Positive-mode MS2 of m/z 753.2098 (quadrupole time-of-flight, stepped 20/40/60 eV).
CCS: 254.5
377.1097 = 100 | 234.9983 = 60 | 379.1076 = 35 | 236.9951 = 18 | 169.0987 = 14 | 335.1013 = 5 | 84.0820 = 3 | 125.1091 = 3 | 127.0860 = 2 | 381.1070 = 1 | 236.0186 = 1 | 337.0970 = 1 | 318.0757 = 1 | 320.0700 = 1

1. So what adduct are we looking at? [2M+H]+
2. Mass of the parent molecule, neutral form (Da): 376.1012
3. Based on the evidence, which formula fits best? C19H21ClN2O2S
4. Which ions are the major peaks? 234.9983 C12H8ClOS+, 169.0987 C8H13N2O2+, 84.0820 C5H10N+
5. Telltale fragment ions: 84.0820 = tetrahydropyridinium (piperidine type)
6. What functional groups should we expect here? amide; benzene ring; piperidine; thiophene; aryl chloride
7. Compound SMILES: CC(=O)NC1CCCN(C(=O)c2cc(C)c(-c3cccc(Cl)c3)s2)C1
